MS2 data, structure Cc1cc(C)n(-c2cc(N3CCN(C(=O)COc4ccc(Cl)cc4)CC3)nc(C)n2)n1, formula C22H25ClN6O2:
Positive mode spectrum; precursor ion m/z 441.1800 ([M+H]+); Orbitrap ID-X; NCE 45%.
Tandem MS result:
mz, Relative, annotation
148.087, 0.033, C8H10N3+
188.106, 0.153, 
190.109, 0.028, 
204.125, 0.151, C10H14N5+
214.109, 0.031, C11H12N5+
216.125, 1.000, C11H14N5+
228.125, 0.065, C12H14N5+
229.133, 0.041, 
230.140, 0.413, C12H16N5+
246.135, 0.053, 
271.167, 0.218, C14H19N6+
273.183, 0.058, C14H21N6+
299.162, 0.053, C15H19N6O+
313.178, 0.020, C16H21N6O+
441.180, 0.114, C22H26ClN6O2+
